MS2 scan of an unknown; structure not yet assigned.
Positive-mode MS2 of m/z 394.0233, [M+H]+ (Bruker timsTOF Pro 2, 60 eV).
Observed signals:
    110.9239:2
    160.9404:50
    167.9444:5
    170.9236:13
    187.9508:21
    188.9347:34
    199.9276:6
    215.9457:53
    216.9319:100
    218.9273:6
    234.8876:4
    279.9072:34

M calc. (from [M+H]+): 394.0233 - 1.0073 = 393.0160 Da
Allowing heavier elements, C13H17BrFN3O3S fits at +0.6 ppm (RDBE 6).
Product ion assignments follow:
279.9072 C7H4BrFNO3S+, loss of C6H14N2
234.8876 C6HBrFO2S+, loss of C7H17N3O
215.9457 C7H4BrFNO+, loss of C6H14N2O2S
187.9508 C6H4BrFN+, loss of C7H14N2O3S
170.9236 C6HBrF+, loss of C7H17N3O3S
Substructures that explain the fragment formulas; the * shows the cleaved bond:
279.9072 *C(=O)c1cc(F)cc(S(N)(=O)=O)c1Br
234.8876 *c1cc(F)cc(S(*)(=O)=O)c1Br
170.9236 *c1cc(F)cc(*)c1Br
Conclusion: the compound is c1(Br)c(C(=O)N2CC(C)NC(C)C2)cc(F)cc1S(N)(=O)=O, formula C13H17BrFN3O3S.
